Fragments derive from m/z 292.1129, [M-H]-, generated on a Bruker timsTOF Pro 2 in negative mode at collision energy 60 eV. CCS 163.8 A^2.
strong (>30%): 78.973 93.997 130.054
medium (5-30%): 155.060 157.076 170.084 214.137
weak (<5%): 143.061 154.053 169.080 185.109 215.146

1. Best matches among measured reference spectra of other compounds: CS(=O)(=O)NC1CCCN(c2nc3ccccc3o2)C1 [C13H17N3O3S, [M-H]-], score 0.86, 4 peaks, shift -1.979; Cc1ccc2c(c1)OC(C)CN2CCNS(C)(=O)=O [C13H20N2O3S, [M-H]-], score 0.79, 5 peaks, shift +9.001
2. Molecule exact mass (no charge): 293.1198
3. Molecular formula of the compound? C14H19N3O2S
4. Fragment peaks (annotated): 214.137 C13H16N3-, 157.076 C10H9N2-, 130.054 C8H6N2-, 93.997 CH4NO2S-, 78.973 HNO2S-
5. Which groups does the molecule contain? sulfonamide; benzene ring; piperidine; imidazole
6. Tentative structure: CS(=O)(=O)N1CCC(Cc2nc3ccccc3[nH]2)CC1
